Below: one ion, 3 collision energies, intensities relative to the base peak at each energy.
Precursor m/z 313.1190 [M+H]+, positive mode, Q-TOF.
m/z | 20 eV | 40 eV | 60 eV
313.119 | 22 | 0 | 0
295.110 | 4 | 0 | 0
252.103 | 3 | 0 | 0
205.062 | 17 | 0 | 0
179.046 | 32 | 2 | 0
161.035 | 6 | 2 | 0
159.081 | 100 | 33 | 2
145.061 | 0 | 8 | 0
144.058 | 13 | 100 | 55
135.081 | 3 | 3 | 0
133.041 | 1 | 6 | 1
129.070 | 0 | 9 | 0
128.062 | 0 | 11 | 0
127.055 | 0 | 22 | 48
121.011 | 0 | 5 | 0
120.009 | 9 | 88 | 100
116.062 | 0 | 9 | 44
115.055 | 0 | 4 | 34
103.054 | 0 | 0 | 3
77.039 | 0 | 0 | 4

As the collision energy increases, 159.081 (C11H11O+) gives way to 120.009 (C6H2NO2+) as the dominant ion.
fragments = 205.062 C10H9N2O3+, 179.046 C8H7N2O3+, 159.081 C11H11O+, 144.058 C10H8O+, 128.062 C10H8+, 127.055 C10H7+, 120.009 C6H2NO2+, 116.062 C9H8+
formula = C17H16N2O4
smiles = COc1cccc(C2CC(O)CN2C(=O)c2ccc(C#N)o2)c1
